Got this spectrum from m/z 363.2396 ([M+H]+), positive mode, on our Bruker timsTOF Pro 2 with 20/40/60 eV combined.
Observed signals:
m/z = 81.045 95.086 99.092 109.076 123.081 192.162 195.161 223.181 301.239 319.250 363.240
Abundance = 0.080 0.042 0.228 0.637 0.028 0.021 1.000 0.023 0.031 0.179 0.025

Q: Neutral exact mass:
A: 362.2318
Q: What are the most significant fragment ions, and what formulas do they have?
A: 319.250 C18H31N4O+, 301.239 C18H29N4+, 195.161 C10H19N4+, 109.076 C6H9N2+, 99.092 C5H11N2+, 95.086 C7H11+, 81.045 C4H5N2+
Q: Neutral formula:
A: C19H30N4O3
Q: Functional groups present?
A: carboxylic acid; amide; tertiary amine; piperazine; imidazole
Q: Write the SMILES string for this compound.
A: CCn1ccnc1CN1CCN(C(=O)C2(C(=O)O)CCCCCC2)CC1
